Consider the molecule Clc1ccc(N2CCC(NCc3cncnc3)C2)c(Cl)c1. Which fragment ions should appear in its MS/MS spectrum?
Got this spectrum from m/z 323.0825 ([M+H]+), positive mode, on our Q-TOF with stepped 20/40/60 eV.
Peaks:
  Ion m/z Abundance
===================
  95.0609        11
 108.9845         7
 111.0002         6
 144.9611        27
 151.0189        10
 164.0266        10
 171.9720        66
 172.9698        13
 173.9877        40
 178.0422         8
 212.0033         8
 214.0189       100
 229.0299        10
 295.0517         7
 323.0830        29
CCS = 173.0
